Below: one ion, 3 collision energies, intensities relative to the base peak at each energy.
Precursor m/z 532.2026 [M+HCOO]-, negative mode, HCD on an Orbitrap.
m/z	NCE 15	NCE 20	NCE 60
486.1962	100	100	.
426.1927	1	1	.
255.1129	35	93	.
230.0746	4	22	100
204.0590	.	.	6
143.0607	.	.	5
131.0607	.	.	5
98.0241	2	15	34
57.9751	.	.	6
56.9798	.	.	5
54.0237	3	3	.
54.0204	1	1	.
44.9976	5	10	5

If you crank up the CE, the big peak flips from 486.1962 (C27H28N5O2S-) to 230.0746 (C12H12N3S-).
fragments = 486.1962 C27H28N5O2S-, 230.0746 C12H12N3S-, 98.0241 C4H4NO2-
formula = C27H29N5O2S
smiles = Cc1ccc2[nH]cc(CCNC(=O)CCC(=O)N3CCSc4c3c(C)nn4-c3ccccc3)c2c1
